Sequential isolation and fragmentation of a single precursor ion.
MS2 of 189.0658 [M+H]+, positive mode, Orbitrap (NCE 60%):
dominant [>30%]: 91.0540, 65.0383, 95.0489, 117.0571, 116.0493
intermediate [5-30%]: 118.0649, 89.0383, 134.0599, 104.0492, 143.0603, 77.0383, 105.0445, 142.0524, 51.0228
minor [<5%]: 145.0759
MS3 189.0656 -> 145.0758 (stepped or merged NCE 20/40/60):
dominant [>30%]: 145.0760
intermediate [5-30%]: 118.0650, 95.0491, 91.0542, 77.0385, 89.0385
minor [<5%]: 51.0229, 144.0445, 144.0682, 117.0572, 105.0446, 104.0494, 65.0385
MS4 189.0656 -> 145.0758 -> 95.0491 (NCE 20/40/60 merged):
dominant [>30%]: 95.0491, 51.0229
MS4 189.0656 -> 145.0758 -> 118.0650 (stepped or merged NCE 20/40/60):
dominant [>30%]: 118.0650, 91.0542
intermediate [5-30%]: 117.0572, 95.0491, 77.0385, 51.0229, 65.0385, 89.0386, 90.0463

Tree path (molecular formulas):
C10H9N2O2+ -(CO2)-> C9H9N2+ -(CHN)-> C8H8N+
Chemical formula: C10H8N2O2. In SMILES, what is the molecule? O=C(O)c1cccc(-n2cccn2)c1. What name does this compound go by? 3-(1H-pyrazol-1-yl)benzoic acid.
